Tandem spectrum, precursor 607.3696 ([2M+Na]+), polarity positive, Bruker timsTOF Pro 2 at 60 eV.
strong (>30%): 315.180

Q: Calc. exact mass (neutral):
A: 292.1899
Q: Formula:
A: C15H24N4O2
Q: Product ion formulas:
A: 315.180 C15H24N4NaO2+
